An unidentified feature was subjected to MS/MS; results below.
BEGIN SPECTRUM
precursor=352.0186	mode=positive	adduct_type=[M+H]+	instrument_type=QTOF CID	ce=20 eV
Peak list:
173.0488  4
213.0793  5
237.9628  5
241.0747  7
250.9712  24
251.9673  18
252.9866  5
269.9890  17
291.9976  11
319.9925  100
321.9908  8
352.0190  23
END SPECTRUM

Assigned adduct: [M+H]+. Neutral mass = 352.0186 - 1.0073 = 351.0113 Da.
Allowing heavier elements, C15H14BrNO4 fits at +2.0 ppm (RDBE 9).
Main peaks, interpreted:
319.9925 C14H11BrNO3+, loss of methanol (CH4O)
291.9976 C13H11BrNO2+, loss of C2H4O2
251.9673 C10H7BrNO2+, loss of C5H8O2
250.9712 C11H8BrO2+, loss of C4H7NO2
241.0747 C14H11NO3+, loss of CH4BrO
237.9628 C10H7BrO2+, loss of C5H8NO2
213.0793 C13H11NO2+, loss of C2H4BrO2
Fragment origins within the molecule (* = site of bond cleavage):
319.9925 *C(=O)c1ccc(Br)c(OCc2ccon2)c1CC=C
291.9976 *c1ccc(Br)c(OCc2ccon2)c1CC=C
251.9673 *c1ccc(Br)c(OCc2ccon2)c1*
250.9712 *c1c(Br)ccc(C(=O)OC)c1CC=C
Result: methyl 4-bromo-3-[(1,2-oxazol-3-yl)methoxy]-2-(prop-2-en-1-yl)benzoate | C15H14BrNO4 | Brc1ccc(C(=O)OC)c(CC=C)c1OCc1ccon1
